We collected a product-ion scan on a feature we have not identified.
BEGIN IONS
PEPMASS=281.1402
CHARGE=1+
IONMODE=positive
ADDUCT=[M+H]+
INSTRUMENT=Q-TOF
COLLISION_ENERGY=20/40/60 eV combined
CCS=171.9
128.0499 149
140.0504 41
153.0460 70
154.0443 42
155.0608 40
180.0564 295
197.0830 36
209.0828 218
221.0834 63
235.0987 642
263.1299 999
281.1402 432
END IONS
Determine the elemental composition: C16H16N4O
Groups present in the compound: alcohol, aniline nitrogen, nitrile, benzene ring, piperidine, pyrimidine
Structural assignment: N#Cc1ccc(-c2cnc(N3CCCC(O)C3)nc2)cc1
